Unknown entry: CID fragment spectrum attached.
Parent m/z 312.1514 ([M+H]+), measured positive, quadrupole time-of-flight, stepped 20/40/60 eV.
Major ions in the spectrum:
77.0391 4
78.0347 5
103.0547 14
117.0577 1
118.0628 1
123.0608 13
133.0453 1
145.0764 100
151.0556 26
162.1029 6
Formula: C18H18FN3O. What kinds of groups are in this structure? secondary amine, benzene ring, pyridine, imidazole, aryl fluoride. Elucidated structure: CC(NC1CCOc2ccc(F)cc21)c1cn2ccccc2n1. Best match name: 6-fluoro-N-(1-{imidazo[1,2-a]pyridin-2-yl}ethyl)-3,4-dihydro-2H-1-benzopyran-4-amine.
